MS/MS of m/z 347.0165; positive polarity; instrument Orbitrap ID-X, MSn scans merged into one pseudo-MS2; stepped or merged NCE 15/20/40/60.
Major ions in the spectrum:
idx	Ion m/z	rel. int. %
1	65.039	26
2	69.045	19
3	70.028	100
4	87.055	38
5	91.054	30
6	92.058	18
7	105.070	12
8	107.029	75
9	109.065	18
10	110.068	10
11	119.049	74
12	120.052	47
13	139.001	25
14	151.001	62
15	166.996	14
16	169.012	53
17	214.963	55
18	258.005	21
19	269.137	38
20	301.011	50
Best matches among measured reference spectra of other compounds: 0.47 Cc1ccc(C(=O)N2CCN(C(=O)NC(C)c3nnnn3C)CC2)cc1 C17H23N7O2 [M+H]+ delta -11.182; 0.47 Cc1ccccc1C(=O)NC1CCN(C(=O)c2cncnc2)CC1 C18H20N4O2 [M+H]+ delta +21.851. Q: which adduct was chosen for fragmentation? [M+H]+. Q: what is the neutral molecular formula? C12H11FN2O5S2. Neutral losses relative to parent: CH2O2 (formic acid (or H2O + CO)) to 301.011. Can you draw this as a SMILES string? NC(=O)CC(NS(=O)(=O)c1cc2cc(F)ccc2s1)C(=O)O.
